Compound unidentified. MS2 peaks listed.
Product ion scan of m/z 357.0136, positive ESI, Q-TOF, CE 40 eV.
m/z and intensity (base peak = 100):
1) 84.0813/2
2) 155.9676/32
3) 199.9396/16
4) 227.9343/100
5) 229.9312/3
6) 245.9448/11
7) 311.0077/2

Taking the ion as [M+H]+, the neutral mass is 357.0136 - 1.0073 = 356.0063 Da.
Neutral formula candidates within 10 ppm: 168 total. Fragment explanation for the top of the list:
C9H10F2N4O5S2 +0.7 ppm, 100%
C10H10ClFN2O9 +1.2 ppm, 100%
C14H13ClN2O3S2 +2.0 ppm, 98%
C11H9Cl2F3N4O2 +2.4 ppm, 100%
Tie-break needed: C14H13ClN2O3S2 = C9H10F2N4O5S2 on fragment coverage. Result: C14H13ClN2O3S2 (+2.0 ppm, RDBE 9).
Formulas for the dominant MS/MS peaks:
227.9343 C8H3ClNOS2+, loss of C6H11NO2
199.9396 C7H3ClNS2+, loss of C7H11NO3
Here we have 1-[2-(5-chlorothiophen-2-yl)-1,3-thiazole-4-carbonyl]-3-methylpyrrolidine-3-carboxylic acid, C14H13ClN2O3S2, whose SMILES is CC1(C(=O)O)CCN(C(=O)c2csc(-c3ccc(Cl)s3)n2)C1.
